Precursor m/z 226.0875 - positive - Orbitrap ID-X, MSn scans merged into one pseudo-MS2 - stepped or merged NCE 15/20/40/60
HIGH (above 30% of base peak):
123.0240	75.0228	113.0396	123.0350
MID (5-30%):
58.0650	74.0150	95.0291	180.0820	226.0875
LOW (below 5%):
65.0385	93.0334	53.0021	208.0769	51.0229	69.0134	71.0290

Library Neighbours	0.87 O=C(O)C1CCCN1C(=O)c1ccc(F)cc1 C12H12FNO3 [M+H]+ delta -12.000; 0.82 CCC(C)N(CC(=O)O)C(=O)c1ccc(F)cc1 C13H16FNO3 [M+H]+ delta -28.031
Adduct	[M+H]+
Formula	C11H12FNO3
Smiles	O=C(O)C(C)(C)NC(=O)c1ccc(F)cc1
